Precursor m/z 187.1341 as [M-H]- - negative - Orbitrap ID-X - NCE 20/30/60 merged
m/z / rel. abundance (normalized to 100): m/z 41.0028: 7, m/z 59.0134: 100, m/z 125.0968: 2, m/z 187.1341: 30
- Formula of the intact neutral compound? C10H20O3
- Biosynthetic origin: Fatty acids; Fatty Acids and Conjugates; Hydroxy fatty acids
- SMILES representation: CCCCCCCC(O)CC(=O)O
- Substance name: 3-hydroxydecanoic acid
